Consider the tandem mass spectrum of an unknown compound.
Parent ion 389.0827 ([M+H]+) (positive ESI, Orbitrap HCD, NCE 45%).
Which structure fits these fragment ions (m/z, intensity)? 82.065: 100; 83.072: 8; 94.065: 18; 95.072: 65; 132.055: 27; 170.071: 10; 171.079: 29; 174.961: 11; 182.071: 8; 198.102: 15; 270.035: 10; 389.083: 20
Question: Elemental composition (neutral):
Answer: C18H17ClN4O2S
Question: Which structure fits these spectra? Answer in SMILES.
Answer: N#Cc1ccc(N2CC3CCN(S(=O)(=O)c4ccccc4Cl)C3C2)nc1
